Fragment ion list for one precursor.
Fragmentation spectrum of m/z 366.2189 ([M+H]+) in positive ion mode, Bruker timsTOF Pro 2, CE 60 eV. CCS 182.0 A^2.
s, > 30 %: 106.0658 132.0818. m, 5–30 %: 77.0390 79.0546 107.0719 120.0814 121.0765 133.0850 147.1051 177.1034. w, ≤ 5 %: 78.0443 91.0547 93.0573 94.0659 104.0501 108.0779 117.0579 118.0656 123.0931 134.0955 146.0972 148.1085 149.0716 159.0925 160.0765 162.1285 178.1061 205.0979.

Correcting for [M+H]+, the parent compound comes out at 366.2189 - 1.0073 = 365.2116 Da.
Note: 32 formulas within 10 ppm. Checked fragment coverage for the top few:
C19H28FN3O3 +0.4 ppm, 92%
C22H27N3O2 +3.5 ppm, 91%
C19H31N3O2S -5.7 ppm, 91%
Candidate C22H27N3O2 preferred (+3.5 ppm, RDBE 11); candidates such as C19H28FN3O3 achieve the same coverage only with more heteroatom kinds.
Fragment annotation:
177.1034 C10H13N2O+, loss of C12H15NO
147.1051 C10H13N+, loss of C12H15N2O2
132.0818 C9H10N+, loss of C13H18N2O2
120.0814 C8H10N+, loss of C14H18N2O2
106.0658 C7H8N+, loss of C15H20N2O2
79.0546 C6H7+, loss of C16H21N3O2
77.0390 C6H5+, loss of C16H23N3O2; phenyl
Candidate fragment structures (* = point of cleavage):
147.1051 *N(*)c1ccccc1C(C)CC
106.0658 *Cc1ccc(C)nc1
79.0546 *c1ccccc1*
77.0390 *c1ccccc1*
Spectrum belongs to 1-[2-(butan-2-yl)phenyl]-N-[(6-methylpyridin-3-yl)methyl]-5-oxopyrrolidine-3-carboxamide (C22H27N3O2); structure given as CCC(C)c1ccccc1N1CC(C(=O)NCc2ccc(C)nc2)CC1=O.
